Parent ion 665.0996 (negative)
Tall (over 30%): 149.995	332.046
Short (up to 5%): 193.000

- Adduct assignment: [2M-H]-
- Formula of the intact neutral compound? C11H13F2N5OS2
- Label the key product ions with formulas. 149.995 C3H2F2N3S-
- Can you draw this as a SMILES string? Cc1cnc(C(C)CNC(=O)Nc2nnc(C(F)F)s2)s1
- MS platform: Bruker timsTOF Pro 2
- Which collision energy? 20/40/60 eV combined
- CCS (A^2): 230.7
